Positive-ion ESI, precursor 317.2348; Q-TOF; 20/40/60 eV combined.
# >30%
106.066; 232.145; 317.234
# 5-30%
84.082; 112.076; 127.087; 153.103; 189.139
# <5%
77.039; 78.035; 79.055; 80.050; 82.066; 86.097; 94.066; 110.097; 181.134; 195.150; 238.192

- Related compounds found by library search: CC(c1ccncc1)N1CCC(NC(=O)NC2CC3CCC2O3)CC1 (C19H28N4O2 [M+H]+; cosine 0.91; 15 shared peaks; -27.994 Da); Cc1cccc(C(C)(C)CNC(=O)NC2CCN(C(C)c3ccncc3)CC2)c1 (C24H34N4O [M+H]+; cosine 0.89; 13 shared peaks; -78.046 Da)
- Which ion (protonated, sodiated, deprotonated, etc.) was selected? [M+H]+
- What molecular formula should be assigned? C18H28N4O
- Peak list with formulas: 232.145 C13H18N3O+; 189.139 C12H17N2+; 106.066 C7H8N+
- Product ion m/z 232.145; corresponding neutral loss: C5H11N
- Elucidated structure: C1CC(NC(=O)N(C)CC(=C)C)CCN1C(C)c1ccncc1
